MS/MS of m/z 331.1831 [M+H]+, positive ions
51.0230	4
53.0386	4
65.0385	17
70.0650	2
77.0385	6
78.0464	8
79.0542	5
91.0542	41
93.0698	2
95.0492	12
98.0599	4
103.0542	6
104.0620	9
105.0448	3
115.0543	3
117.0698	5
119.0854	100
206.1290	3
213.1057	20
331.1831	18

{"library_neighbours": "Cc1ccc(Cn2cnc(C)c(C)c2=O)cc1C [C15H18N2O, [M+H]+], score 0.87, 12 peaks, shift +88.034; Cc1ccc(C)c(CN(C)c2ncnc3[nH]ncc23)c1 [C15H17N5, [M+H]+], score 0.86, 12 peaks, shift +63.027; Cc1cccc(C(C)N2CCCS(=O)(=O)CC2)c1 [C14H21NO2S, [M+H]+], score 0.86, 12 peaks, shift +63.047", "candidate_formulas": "C14H26F4N2S (+1.6 ppm), C19H26N2OS (-2.3 ppm), C20H27O2P (+2.9 ppm); 19 CHNOPSFCl formulas within 5 ppm", "formula": "C19H26N2OS", "fragments": "213.1057 C10H17N2OS+, 119.0854 C9H11+, 104.0620 C8H8+, 103.0542 C8H7+, 91.0542 C7H7+", "diagnostic_ions": "91.0542 = benzyl/tropylium; 77.0385 = phenyl", "rdbe": "8", "groups": "thioether, benzene ring, pyrimidine", "smiles": "CCCCCc1c(C)[nH]c(SCc2cc(C)ccc2C)nc1=O", "instrument": "Orbitrap ID-X, MSn scans merged into one pseudo-MS2", "collision_energy": "NCE 20/30/40/60 merged"}
